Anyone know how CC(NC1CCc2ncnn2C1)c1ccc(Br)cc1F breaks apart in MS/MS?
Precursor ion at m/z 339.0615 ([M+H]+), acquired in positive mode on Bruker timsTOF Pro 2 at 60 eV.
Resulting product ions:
strong (>30%): 122.0534
medium (5-30%): 96.0378 101.0390 102.0471 121.0460 200.9728
